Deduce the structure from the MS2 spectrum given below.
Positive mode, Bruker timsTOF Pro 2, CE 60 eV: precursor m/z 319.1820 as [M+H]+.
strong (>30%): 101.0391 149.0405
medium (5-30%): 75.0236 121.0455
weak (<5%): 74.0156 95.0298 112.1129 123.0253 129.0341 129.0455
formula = C18H23FN2O2
name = 1-(3-ethyl-4-{[(5-fluoro-1-benzofuran-2-yl)methyl]amino}piperidin-1-yl)ethan-1-one
smiles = CCC1CN(C(C)=O)CCC1NCc1cc2cc(F)ccc2o1
